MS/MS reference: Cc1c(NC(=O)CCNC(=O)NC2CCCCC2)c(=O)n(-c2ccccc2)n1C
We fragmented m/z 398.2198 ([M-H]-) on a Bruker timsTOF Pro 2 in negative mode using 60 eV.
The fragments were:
strong (>30%): 92.051 214.062
medium (5-30%): 200.084
weak (<5%): 81.046 107.025 229.084
